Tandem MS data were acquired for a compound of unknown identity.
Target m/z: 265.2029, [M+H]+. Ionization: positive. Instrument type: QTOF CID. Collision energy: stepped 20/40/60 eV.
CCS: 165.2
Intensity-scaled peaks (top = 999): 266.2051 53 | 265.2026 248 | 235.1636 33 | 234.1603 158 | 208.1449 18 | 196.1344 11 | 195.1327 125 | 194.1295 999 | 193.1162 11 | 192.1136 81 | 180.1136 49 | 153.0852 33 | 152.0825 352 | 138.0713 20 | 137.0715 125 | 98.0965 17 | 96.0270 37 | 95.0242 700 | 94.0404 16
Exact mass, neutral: 264.1950. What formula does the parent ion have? C14H25N4O+. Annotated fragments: 234.1603 C13H20N3O+, 194.1295 C10H16N3O+, 152.0825 C7H10N3O+, 137.0715 C7H9N2O+, 95.0242 C4H3N2O+. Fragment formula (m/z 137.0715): C7H9N2O+. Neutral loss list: CH5N (methylamine) to 234.1603. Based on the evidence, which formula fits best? C14H24N4O. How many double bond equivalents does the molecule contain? 5. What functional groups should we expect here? amide, tertiary amine, piperazine, pyrazole. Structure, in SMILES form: CC(C)n1ccc(C(=O)N2CCN(C)C(C)(C)C2)n1.
